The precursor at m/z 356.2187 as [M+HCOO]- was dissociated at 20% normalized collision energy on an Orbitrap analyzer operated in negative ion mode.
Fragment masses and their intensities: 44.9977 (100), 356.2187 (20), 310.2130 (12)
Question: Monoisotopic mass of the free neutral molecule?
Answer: 311.2209
Question: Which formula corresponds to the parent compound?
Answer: C16H29N3O3
Question: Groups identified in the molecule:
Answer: amide, alcohol, urea
Question: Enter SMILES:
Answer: CNC(=O)C1CCC(NC(=O)NC2CCCCC2CO)CC1
